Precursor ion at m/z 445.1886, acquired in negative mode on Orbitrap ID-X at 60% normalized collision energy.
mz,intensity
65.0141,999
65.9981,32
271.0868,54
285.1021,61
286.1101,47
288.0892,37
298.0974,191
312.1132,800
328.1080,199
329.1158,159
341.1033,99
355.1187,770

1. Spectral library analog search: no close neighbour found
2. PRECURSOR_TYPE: [M+HCOO]-
3. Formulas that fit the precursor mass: C21H33FO2S2 (-0.5 ppm), C24H24N4O2 (+1.2 ppm), C16H25F5N4O2 (+1.6 ppm), C15H33ClN4O4S (-1.8 ppm); 48 CHNOPSFCl formulas within 5 ppm
4. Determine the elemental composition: C24H24N4O2
5. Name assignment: SHIN1
6. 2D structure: Cc1[nH]nc2c1C(c1cc(CO)cc(-c3ccccc3)c1)(C(C)C)C(C#N)=C(N)O2
